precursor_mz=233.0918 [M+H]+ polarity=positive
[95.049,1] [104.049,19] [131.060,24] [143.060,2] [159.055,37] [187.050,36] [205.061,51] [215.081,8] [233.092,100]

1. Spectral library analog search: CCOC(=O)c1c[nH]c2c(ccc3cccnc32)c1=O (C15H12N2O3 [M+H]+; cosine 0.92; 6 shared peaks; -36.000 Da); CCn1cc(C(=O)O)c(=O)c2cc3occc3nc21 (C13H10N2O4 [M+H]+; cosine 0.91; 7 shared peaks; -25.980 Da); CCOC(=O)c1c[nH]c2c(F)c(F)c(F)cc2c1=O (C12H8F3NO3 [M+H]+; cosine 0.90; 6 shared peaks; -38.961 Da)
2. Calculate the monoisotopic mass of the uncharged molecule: 232.0848
3. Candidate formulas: C10H14F2N2S (-0.2 ppm), C12H12N2O3 (-1.2 ppm), C7H13ClN6O (+2.5 ppm); 7 CHNOPSFCl formulas within 5 ppm
4. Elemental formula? C12H12N2O3
5. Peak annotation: 215.081 C12H11N2O2+; 205.061 C10H9N2O3+; 187.050 C10H7N2O2+; 159.055 C9H7N2O+; 131.060 C8H7N2+
6. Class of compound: Diazanaphthalenes / Naphthyridines
7. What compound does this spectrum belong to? nalidixic acid
8. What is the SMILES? CCn1cc(C(=O)O)c(=O)c2ccc(C)nc21
9. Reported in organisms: Phaseolus vulgaris
10. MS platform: Orbitrap ID-X
11. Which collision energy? merged NCE 20/45/60
